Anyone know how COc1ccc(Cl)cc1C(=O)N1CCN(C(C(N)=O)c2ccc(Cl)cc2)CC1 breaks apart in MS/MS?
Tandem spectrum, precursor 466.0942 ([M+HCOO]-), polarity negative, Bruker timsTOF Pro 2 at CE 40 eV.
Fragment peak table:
184.017:100 111.000:35 349.049:32 420.087:17 152.028:16 152.032:12 192.023:10 326.084:8 180.021:7 166.044:5 184.053:5 377.085:4 166.986:4 141.007:3 349.087:3 235.028:3 166.994:2 209.030:2
